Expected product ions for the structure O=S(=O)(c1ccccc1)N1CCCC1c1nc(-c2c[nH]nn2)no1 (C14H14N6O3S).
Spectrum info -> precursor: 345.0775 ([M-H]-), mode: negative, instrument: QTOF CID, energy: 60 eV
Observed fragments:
[141.0022, 100] C6H5O2S-,
[77.0399, 41] C6H5-,
[120.0214, 31],
[79.0177, 27],
[108.0314, 25] C3H2N5-,
[63.9625, 13] O2S-,
[93.0341, 12],
[107.0237, 5] C5H3N2O-,
[156.0130, 2] C6H6NO2S-
